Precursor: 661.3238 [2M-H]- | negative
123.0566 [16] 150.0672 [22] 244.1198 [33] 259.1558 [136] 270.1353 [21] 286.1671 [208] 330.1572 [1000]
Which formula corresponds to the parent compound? C16H21N5O3
Structure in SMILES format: CC(C)(C(=O)O)n1cc(NC(=O)c2ccnn2C2CCCC2)cn1
Instrument: Bruker timsTOF Pro 2
Which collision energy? stepped 20/40/60 eV
CCS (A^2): 258.0
